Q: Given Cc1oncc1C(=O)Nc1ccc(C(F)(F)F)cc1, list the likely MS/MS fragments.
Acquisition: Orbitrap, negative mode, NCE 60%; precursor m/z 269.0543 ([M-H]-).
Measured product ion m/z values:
over 30%: 82.0291 [C4H4NO-]
5 to 30%: 40.0188 [C2H2N-],41.0028,65.9979 [C3NO-],160.0369 [C7H5F3N-]
up to 5%: 64.0186 [C4H2N-],100.0186 [C7H2N-],120.0247 [C7H3FN-],138.0352
